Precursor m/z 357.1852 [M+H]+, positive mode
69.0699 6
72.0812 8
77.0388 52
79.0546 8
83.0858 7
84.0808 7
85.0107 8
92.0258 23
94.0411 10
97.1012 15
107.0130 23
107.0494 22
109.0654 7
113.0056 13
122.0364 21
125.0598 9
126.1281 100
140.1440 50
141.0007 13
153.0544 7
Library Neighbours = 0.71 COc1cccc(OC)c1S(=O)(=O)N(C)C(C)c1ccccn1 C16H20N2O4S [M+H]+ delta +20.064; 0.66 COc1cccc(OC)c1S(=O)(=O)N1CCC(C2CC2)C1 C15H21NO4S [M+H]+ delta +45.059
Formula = C17H28N2O4S
Precursor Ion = C17H29N2O4S+
Fragments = 141.0007 C6H5O2S+; 140.1440 C9H18N+; 126.1281 C8H16N+; 122.0364 C7H6O2+; 107.0494 C7H7O+; 97.1012 C7H13+; 92.0258 C6H4O+; 77.0388 C6H5+
Smiles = COc1cccc(OC)c1S(=O)(=O)NCCN1CCCC(C)(C)C1
Instrument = Bruker timsTOF Pro 2
Collision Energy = 60 eV
Ccs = 180.5
